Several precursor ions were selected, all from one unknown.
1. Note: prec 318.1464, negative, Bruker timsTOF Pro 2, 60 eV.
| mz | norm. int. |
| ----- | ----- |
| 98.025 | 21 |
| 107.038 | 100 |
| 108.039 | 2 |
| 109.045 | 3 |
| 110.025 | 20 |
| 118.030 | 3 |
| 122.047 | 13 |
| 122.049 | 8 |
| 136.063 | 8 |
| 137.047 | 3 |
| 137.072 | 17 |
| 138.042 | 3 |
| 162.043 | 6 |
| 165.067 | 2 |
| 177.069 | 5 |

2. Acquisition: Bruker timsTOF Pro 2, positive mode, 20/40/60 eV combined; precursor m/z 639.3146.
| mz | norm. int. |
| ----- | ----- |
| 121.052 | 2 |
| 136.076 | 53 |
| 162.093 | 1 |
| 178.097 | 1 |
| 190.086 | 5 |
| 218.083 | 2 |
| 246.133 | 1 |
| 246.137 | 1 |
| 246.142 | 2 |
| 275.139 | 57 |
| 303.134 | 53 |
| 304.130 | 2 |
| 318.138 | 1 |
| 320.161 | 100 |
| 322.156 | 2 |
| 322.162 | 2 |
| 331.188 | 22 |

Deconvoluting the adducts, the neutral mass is 319.1537 from 318.1464 as [M-H]-; 319.1537 from 639.3146 as [2M+H]+.
{"formula": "C16H21N3O4", "fragments": "from the [2M+H]+ precursor, 320.161 C16H22N3O4+, 303.134 C16H19N2O4+, 275.139 C15H19N2O3+, 190.086 C11H12NO2+, 136.076 C8H10NO+", "smiles": "COc1ccccc1N1CC(C(=O)NC(C)(C)C(N)=O)CC1=O"}
